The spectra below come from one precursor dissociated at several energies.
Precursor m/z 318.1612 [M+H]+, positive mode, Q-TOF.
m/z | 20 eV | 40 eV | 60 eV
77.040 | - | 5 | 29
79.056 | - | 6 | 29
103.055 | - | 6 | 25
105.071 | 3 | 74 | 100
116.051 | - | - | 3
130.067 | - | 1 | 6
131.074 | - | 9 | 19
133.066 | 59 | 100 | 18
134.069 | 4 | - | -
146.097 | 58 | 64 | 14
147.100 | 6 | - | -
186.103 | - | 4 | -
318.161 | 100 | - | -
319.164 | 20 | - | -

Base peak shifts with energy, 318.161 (C20H20N3O+) first, then 105.071 (C8H9+) at the top of the ramp.
FRAGMENTS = 146.097 C10H12N+, 133.066 C9H9O+, 131.074 C9H9N+, 105.071 C8H9+, 103.055 C8H7+, 79.056 C6H7+, 77.040 C6H5+
FORMULA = C20H19N3O
SMILES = Cc1cccc(C(=O)N(C)c2ccc(-c3ccccc3)nn2)c1C
